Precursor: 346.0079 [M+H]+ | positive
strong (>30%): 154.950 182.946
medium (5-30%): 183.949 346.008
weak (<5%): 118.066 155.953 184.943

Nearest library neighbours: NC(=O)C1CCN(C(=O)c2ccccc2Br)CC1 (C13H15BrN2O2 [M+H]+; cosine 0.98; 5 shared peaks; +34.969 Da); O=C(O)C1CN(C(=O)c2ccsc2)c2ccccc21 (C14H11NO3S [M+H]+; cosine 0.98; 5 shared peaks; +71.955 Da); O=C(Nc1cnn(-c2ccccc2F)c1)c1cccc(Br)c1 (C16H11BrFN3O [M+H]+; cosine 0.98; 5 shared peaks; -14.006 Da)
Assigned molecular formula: C16H12BrNO3
Write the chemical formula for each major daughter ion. 182.946 C7H4BrO+; 154.950 C6H4Br+
Elucidated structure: O=C(O)C1CN(C(=O)c2ccccc2Br)c2ccccc21
Instrument: Bruker timsTOF Pro 2
CE: stepped 20/40/60 eV
Collision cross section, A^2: 163.8
